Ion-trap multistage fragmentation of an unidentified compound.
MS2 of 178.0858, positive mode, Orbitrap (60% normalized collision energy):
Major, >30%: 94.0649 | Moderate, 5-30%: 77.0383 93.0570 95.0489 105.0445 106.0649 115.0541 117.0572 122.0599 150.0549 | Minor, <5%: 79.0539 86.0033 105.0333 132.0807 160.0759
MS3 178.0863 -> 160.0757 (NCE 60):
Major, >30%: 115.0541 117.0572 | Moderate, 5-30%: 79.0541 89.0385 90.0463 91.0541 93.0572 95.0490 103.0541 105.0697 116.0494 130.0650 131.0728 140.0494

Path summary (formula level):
C10H12NO2+ -(H2O)-> C10H10NO+
adduct: [M+H]+
formula: C10H11NO2
smiles: O=C(O)c1cccc2c1CCCN2
